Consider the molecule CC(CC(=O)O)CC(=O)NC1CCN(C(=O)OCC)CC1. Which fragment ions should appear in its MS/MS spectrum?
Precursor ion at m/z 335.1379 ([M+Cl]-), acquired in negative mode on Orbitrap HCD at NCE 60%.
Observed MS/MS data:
41.9980 712
58.0292 74
59.0132 79
83.0496 436
85.0288 67
100.0761 422
125.0713 951
126.0917 119
167.1181 100
183.1493 999
239.1391 174
255.1703 306
